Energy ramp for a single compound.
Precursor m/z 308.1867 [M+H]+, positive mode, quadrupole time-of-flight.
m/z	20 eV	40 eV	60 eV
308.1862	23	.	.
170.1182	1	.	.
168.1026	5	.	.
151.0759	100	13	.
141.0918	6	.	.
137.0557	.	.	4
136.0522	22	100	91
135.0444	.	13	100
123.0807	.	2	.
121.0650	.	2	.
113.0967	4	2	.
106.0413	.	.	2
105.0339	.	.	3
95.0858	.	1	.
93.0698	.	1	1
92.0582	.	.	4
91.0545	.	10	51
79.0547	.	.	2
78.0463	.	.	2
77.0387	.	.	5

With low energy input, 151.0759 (C9H11O2+) is the prominent product ion; with high energy input, 135.0444 (C8H7O2+) is.
FRAGMENTS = 151.0759 C9H11O2+, 136.0522 C8H8O2+, 135.0444 C8H7O2+, 91.0545 C7H7+
FORMULA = C17H25NO4
SMILES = C1(CC)OCCCC1C(=O)NCc1cccc(OC)c1OC
